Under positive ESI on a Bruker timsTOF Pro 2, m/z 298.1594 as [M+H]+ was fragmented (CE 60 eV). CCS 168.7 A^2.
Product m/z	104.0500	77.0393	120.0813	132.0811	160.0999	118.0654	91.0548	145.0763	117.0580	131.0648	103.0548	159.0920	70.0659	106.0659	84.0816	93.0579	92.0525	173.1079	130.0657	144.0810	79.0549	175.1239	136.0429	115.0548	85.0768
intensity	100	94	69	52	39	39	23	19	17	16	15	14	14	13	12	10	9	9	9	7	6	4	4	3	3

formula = C14H23N3O2S
fragments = 160.0999 C10H12N2+; 132.0811 C9H10N+; 120.0813 C8H10N+; 104.0500 C7H6N+; 77.0393 C6H5+
diagnostic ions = 77.0393 = phenyl
rdbe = 5
smiles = CCS(=O)(=O)NCCN1CCN(c2ccccc2)CC1
name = N-[2-(4-phenylpiperazin-1-yl)ethyl]ethane-1-sulfonamide
